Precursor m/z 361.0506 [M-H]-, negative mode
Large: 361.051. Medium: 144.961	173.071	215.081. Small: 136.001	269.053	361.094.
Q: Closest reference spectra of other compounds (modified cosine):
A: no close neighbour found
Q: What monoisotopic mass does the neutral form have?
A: 362.0589
Q: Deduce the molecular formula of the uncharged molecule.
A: C18H16Cl2N2O2
Q: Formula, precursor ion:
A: C18H15Cl2N2O2-
Q: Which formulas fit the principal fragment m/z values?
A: 215.081 C12H11N2O2-; 173.071 C10H9N2O-; 144.961 C6H3Cl2-
Q: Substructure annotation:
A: amide, benzene ring, aryl chloride
Q: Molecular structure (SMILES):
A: N(C(=O)c1ccc(Cl)cc1Cl)c1ccc2c(c1)N(C(C)=O)CCC2
Q: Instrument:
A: Orbitrap ID-X
Q: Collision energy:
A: 20% (normalized)
